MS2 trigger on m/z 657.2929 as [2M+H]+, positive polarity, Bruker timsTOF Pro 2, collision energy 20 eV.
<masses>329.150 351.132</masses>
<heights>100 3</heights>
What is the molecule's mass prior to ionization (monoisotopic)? 328.1423. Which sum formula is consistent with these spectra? C18H20N2O4. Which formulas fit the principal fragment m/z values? 329.150 C18H21N2O4+. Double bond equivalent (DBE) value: 10.
